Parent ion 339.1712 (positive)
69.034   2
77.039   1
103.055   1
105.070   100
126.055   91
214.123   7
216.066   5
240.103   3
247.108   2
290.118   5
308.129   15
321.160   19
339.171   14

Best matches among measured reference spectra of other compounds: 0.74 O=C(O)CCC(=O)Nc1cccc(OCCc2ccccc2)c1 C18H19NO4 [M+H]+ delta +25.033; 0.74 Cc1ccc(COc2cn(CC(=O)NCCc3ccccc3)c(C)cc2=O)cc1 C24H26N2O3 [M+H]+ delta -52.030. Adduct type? [M+H]+. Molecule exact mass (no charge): 338.1630. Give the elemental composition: C20H22N2O3. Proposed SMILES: CNC(=O)C1(C(=O)Nc2cccc(OCc3cccc(C)c3)c2)CC1. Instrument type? Bruker timsTOF Pro 2. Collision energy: 20 eV. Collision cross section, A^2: 187.3.
